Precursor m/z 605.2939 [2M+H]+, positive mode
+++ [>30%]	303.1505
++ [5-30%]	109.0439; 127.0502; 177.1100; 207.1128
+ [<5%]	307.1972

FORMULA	C17H19FN2O2
FRAGMENTS	303.1505 C17H20FN2O2+, 207.1128 C11H15N2O2+, 127.0502 C5H7N2O2+, 109.0439 C7H6F+
SMILES	Cc1cc(C(=O)NCC2(c3ccc(F)cc3)CCCC2)on1
INSTRUMENT	Bruker timsTOF Pro 2
COLLISION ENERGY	40 eV
CCS	244.2
